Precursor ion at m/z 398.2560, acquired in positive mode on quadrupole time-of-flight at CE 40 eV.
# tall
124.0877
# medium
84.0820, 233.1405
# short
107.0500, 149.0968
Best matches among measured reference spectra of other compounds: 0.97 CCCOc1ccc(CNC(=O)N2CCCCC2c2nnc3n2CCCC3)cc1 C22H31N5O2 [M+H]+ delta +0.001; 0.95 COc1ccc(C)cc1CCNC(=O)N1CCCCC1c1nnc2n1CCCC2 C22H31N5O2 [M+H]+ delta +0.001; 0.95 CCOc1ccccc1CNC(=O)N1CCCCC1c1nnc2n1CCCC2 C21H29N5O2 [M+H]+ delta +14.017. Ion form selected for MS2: [M+H]+. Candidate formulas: C14H33ClFN9O (+1.7 ppm), C22H31N5O2 (+2.4 ppm), C18H36FNO7 (+2.9 ppm), C17H32ClN9 (+4.5 ppm); 36 CHNOPSFCl formulas within 10 ppm. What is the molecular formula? C22H31N5O2. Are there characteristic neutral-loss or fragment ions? 84.0820 = tetrahydropyridinium (piperidine type). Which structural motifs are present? urea, benzene ring, piperidine. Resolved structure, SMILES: CC(C)Oc1ccccc1CNC(=O)N1CCCCC1c1nnc2n1CCCC2.
